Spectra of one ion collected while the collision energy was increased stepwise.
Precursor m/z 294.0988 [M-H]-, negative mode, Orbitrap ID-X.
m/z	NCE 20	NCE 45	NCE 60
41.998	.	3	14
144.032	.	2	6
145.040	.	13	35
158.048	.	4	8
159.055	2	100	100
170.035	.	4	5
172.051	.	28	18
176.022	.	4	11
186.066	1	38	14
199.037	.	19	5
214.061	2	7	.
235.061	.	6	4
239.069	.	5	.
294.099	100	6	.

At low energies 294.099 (C15H12N5O2-) dominates the spectrum; 159.055 (C9H7N2O-) does so at high energies.
Fragments	199.037 C10H5N3O2-; 186.066 C10H8N3O-; 172.051 C9H6N3O-; 159.055 C9H7N2O-; 145.040 C8H5N2O-; 41.998 CNO-
Formula	C15H13N5O2
Smiles	CN(Cc1nc(=O)c2ccccc2[nH]1)C(=O)c1cnccn1
Name	N-methyl-N-[(4-oxo-3,4-dihydroquinazolin-2-yl)methyl]pyrazine-2-carboxamide
